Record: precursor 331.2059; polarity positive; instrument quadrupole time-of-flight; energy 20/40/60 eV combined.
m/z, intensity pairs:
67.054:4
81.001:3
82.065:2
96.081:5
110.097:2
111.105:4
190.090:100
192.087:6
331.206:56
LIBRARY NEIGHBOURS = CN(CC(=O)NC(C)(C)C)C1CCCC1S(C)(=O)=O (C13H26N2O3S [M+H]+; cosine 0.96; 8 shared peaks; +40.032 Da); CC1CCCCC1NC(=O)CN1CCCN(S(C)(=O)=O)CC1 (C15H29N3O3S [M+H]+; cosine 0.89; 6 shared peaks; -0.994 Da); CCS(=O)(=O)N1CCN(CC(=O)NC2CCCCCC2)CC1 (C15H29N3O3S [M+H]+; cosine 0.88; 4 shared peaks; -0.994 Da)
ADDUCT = [M+H]+
NEUTRAL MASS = 330.1977
FORMULA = C16H30N2O3S
SMILES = C1C(C)CN(C(=O)CN(C)C2CCCC2S(C)(=O)=O)CC1C
